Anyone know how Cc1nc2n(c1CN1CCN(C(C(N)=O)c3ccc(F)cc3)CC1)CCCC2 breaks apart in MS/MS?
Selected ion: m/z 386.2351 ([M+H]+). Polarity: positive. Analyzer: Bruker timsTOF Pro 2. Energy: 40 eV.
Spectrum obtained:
strong (>30%): 149.1080 137.1080
medium (5-30%): 150.1155 386.2371 [C21H29FN5O+] 98.0850 [C5H10N2+] 250.1366 [C13H17FN3O+] 193.1146 [C11H14FN2+]
weak (<5%): 190.1348 178.1350 162.1036 192.1501
